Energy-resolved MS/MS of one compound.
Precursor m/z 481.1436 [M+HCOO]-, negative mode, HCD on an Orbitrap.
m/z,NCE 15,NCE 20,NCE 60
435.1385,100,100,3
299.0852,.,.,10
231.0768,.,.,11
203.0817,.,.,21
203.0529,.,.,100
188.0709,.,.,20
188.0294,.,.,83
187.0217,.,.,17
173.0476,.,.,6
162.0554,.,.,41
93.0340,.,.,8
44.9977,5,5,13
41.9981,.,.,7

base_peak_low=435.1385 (C24H23N2O4S-); base_peak_high=203.0529 (C12H11OS-)
Identify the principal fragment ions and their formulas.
435.1385 C24H23N2O4S-, 299.0852 C16H15N2O2S-, 231.0768 C12H11N2O3-, 203.0817 C11H11N2O2-, 203.0529 C12H11OS-, 188.0709 C11H10NO2-, 188.0294 C11H8OS-, 187.0217 C11H7OS-
Neutral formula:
C24H24N2O4S
Structure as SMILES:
COc1ccc(-c2cc(C(=O)N3CCN(C(=O)c4cccc(O)c4)CC3)sc2C)cc1
